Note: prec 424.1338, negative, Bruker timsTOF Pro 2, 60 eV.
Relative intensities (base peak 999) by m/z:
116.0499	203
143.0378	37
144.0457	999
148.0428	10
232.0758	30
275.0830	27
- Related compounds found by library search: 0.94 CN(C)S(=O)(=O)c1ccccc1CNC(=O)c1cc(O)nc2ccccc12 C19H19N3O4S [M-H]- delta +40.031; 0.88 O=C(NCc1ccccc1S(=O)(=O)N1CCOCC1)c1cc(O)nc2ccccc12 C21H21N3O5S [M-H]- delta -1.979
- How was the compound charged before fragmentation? [M-H]-
- exact_mass_neutral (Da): 425.1409
- Suggest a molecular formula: C22H23N3O4S
- Product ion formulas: 144.0457 C9H6NO-, 116.0499 C8H6N-
- How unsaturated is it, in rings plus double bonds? 13
- Can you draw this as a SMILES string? O=C(NCc1ccccc1S(=O)(=O)N1CCCCC1)c1cc(O)nc2ccccc12
